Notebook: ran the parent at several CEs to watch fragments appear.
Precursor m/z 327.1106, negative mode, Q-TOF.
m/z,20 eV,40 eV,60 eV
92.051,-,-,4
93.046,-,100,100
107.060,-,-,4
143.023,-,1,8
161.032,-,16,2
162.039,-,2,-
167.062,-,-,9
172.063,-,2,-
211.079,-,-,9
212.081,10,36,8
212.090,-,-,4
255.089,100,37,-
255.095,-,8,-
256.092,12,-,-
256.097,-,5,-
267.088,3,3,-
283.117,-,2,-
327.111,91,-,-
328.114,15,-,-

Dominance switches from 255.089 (C13H11N4O2-) to 93.046 (C5H5N2-) across the collision energy range.
Adduct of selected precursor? [M-H]-. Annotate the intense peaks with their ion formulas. 255.089 C13H11N4O2-; 93.046 C5H5N2-. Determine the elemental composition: C16H16N4O4. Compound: 3-{[4-(2-methylpyrimidine-4-amido)phenyl]formamido}propanoic acid. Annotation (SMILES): Cc1nccc(C(=O)Nc2ccc(C(=O)NCCC(=O)O)cc2)n1.
